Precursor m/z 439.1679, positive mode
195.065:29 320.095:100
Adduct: [M+H]+
Neutral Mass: 438.1613
Formula: C24H26N2O4S
Fragments: 320.095 C16H18NO4S+; 195.065 C10H11O4+
Smiles: COc1cc(C(=O)NCC(c2cccs2)N2CCc3ccccc32)cc(OC)c1OC
Instrument: Orbitrap ID-X
Collision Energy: 15% (normalized)
